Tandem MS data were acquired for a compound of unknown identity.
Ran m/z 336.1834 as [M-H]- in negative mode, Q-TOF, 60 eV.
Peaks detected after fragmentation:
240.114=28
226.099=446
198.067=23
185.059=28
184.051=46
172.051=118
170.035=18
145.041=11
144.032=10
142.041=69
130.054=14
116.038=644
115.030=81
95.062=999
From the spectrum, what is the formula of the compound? C19H23N5O. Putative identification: 5-{2-[(3,5-dimethyl-1H-pyrazol-1-yl)methyl]piperidine-1-carbonyl}-1H-1,3-benzodiazole. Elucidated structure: c1cc2[nH]cnc2cc1C(=O)N1CCCCC1Cn1nc(C)cc1C.
